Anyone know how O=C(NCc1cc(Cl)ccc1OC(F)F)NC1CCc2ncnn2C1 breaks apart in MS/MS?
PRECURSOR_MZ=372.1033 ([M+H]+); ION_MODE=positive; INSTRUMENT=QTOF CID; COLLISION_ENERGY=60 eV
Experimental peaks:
30-100%: 122.0721; 143.0068; 165.0784 | 5-30%: 78.0345; 83.0481 [C5H7O+]; 95.0610; 96.0565; 107.0297; 120.0561 [C6H6N3+]; 125.0156; 141.0112; 191.0081 [C8H6ClF2O+]
CCS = 175.9
